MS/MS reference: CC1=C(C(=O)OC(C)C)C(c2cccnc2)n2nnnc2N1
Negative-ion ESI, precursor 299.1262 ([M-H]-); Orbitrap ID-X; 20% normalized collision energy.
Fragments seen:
strong (>30%): 157.0764 [C10H9N2-] 299.1254 [C14H15N6O2-]
medium (5-30%): 201.0663 216.1022 [C13H14NO2-] 243.1131
weak (<5%): 156.0686 [C10H8N2-] 211.0618 [C11H7N4O-]
